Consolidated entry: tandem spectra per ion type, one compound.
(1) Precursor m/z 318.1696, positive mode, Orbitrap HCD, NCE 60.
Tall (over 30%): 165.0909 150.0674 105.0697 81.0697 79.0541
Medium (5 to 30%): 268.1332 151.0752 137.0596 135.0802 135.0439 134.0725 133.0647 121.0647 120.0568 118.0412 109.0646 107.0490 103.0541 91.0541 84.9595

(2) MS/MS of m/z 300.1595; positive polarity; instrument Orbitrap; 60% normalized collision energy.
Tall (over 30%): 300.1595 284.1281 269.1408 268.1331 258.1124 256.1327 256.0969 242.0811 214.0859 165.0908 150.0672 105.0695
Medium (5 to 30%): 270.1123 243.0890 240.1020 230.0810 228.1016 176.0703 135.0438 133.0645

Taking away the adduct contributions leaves 317.1623 from 318.1696 as [M+H]+, 317.1628 from 300.1595 as [M+H-H2O]+.
Elemental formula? C18H23NO4
Major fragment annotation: from the [M+H]+ precursor, 165.0909 C10H13O2+, 150.0674 C9H10O2+, 105.0697 C8H9+, 81.0697 C6H9+, 79.0541 C6H7+
Inferred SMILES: C1(O)C2=C(CCCC2)C(=O)N1CCc1ccc(OC)c(OC)c1
Proper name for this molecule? 2-[2-(3,4-dimethoxyphenyl)ethyl]-3-hydroxy-2,3,4,5,6,7-hexahydro-1H-isoindol-1-one
